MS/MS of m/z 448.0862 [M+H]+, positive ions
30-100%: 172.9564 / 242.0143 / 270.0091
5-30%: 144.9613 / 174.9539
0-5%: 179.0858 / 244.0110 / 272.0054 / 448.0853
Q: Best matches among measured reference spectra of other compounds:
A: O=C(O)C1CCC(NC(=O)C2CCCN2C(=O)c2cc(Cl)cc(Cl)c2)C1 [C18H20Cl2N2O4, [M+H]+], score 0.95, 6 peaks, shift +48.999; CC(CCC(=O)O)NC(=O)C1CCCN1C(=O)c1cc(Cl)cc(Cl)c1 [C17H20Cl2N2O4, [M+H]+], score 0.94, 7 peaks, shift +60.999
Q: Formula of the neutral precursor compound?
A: C18H23Cl2N3O4S
Q: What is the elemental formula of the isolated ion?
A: C18H24Cl2N3O4S+
Q: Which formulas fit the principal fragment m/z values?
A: 144.9613 C6H3Cl2+
Q: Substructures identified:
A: amide; sulfonamide; benzene ring; piperidine; pyrrolidine; aryl chloride
Q: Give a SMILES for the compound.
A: NS(=O)(=O)CC1CCCN(C(=O)C2CCCN2C(=O)c2cc(Cl)cc(Cl)c2)C1
Q: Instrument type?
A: Bruker timsTOF Pro 2
Q: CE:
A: 20/40/60 eV combined
Q: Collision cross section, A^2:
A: 200.6
